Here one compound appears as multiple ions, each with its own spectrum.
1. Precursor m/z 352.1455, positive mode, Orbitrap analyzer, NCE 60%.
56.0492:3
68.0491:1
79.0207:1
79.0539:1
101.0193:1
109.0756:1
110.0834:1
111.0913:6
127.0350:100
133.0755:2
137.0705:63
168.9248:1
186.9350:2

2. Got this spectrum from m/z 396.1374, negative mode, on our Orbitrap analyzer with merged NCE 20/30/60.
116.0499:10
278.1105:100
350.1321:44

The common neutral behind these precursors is 351.1382 from 352.1455 as [M+H]+, 351.1392 from 396.1374 as [M+HCOO]-.
Neutral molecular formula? C17H19F2N3O3. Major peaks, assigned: from the [M+H]+ precursor, 137.0705 C7H9N2O+, 127.0350 C7H5F2+, 111.0913 C6H11N2+, 56.0492 C3H6N+. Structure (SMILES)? OC(=O)CCN(Cc1ccc(F)c(F)c1)C(=O)c1c(C)nn(C)c1C.
